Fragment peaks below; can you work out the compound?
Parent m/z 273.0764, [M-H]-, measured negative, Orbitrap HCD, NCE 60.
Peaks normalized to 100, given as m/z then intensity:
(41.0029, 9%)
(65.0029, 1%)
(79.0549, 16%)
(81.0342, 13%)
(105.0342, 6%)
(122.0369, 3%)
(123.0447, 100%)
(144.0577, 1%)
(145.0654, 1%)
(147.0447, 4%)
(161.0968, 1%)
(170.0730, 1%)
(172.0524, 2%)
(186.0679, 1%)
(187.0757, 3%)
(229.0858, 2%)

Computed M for [M-H]-: 273.0764 + 1.0073 = 274.0837
Neutral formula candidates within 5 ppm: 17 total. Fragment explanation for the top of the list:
C13H16F2O2S -0.8 ppm, 100%
C15H14O5 -1.6 ppm, 100%
C9H15N4O4P +2.1 ppm, 98%
Fragment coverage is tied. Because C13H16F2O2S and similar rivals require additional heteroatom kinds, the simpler C15H14O5 is chosen (-1.6 ppm; RDBE 9).
My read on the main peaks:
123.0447 C7H7O2-, loss of C8H6O3
122.0369 C7H6O2-, loss of C8H7O3
105.0342 C7H5O-, loss of C8H8O4
81.0342 C5H5O-, loss of C10H8O4
79.0549 C6H7-, loss of C9H6O5
What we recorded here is 10-deoxygerfelin, with formula C15H14O5 and SMILES Cc1cc(O)cc(Oc2cc(C)c(C(=O)O)c(O)c2)c1.
What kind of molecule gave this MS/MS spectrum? Diphenylethers
